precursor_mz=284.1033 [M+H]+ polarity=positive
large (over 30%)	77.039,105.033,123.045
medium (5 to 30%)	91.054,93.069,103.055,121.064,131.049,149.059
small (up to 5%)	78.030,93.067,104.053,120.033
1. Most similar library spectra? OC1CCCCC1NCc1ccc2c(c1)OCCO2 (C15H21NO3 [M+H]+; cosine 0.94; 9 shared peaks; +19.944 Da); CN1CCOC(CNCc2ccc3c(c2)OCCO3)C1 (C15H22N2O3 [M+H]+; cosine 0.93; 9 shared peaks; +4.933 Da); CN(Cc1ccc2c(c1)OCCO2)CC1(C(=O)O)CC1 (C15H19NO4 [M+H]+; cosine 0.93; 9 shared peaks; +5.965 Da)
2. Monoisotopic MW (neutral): 283.0957
3. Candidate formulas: C15H13N3O3 (+1.2 ppm), C13H15F2N3S (+1.9 ppm), C14H18ClNO3 (-5.3 ppm); 31 CHNOPSFCl formulas within 10 ppm
4. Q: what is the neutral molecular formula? C15H13N3O3
5. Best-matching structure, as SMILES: c1(=O)n(Cc2ccc3c(c2)OCCO3)nc2ccccn12
6. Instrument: Bruker timsTOF Pro 2
7. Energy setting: 60 eV
8. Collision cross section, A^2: 163.4
